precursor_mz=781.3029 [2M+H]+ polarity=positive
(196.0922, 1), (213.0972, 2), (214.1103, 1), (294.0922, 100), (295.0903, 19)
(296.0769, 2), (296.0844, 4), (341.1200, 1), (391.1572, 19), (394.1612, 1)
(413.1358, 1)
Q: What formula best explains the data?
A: C17H22N6O3S
Q: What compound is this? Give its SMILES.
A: CCCn1c(CCC(=O)Nc2cc(C)n[nH]2)nc2cc(S(N)(=O)=O)ccc21
Q: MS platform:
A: Bruker timsTOF Pro 2
Q: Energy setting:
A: 60 eV
Q: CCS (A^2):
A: 254.0
